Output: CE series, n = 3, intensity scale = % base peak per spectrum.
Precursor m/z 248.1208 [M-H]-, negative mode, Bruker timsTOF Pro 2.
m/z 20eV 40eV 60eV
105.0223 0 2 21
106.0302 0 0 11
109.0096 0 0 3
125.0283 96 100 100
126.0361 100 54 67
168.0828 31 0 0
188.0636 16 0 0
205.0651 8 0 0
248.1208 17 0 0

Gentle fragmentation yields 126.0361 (C6H5FNO-) as the main ion, while stronger fragmentation makes 125.0283 (C6H4FNO-) the main ion.
Main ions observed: 188.0636 C10H7FN3-, 168.0828 C9H11FNO-, 126.0361 C6H5FNO-, 125.0283 C6H4FNO-, 106.0302 C6H4NO-, 105.0223 C6H3NO-
Formula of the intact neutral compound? C13H16FN3O
Can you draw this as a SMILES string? CCCOc1cc(F)ccc1NCc1ncc[nH]1
